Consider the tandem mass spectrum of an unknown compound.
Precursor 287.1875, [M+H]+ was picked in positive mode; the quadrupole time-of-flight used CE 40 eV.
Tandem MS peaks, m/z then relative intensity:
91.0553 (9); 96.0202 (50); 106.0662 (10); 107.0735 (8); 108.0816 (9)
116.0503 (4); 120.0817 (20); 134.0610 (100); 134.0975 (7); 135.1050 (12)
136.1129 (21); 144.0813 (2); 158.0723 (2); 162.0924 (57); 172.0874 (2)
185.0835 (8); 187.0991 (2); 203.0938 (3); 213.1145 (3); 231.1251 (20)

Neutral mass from [M+H]+: 287.1875 - 1.0073 = 286.1802 Da.
My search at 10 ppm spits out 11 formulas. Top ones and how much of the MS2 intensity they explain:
C13H23FN4O2 -1.0 ppm, 42%
C8H24ClFN8 +2.0 ppm, 79%
C16H22N4O +3.0 ppm, 100%
C13H26N4OS -8.8 ppm, 42%
Chosen: C16H22N4O. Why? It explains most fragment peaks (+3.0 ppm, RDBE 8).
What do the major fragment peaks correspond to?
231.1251 C12H15N4O+, loss of butene (C4H8)
162.0924 C10H12NO+, loss of C6H11N3
136.1129 C9H14N+, loss of C7H9N3O
135.1050 C9H13N+, loss of C7H10N3O
134.0610 C8H8NO+, loss of C8H15N3
120.0817 C8H10N+, loss of C8H13N3O
106.0662 C7H8N+, loss of C9H15N3O
96.0202 C3H2N3O+, loss of C13H21N
91.0553 C7H7+, loss of C9H16N4O
Putative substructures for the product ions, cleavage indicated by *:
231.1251 *n1cnc(C(=O)N(CC)c2ccccc2C)n1
162.0924 *C(=O)N(CC)c1ccccc1C
136.1129 *N(CC)c1ccccc1C
135.1050 *N(CC)c1ccccc1C
The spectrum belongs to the C16H22N4O compound C(=O)(c1ncn(C(C)(C)C)n1)N(CC)c1ccccc1C.
